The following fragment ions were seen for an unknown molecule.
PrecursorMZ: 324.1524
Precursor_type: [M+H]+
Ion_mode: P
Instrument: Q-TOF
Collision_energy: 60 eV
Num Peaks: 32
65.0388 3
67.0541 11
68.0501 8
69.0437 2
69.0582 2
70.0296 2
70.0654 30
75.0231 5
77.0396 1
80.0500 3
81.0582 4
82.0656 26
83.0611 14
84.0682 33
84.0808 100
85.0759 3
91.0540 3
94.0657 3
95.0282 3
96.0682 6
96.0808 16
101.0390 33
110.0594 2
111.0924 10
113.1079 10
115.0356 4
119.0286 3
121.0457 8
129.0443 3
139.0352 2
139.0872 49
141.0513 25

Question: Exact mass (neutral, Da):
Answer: 323.1445
Question: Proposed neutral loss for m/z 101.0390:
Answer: C8H15F2N3O2
Question: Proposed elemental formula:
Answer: C16H19F2N3O2
Question: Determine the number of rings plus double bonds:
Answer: 8
Question: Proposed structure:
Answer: O=C(NCCc1cccc(F)c1F)N1CCN(C2CC2)C(=O)C1
